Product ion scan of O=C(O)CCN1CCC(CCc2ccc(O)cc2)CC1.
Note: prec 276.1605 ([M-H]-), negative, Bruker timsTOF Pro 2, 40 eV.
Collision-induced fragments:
strong (>30%): 202.1232 204.1388
medium (5-30%): 106.0429
weak (<5%): 205.1485 119.0509
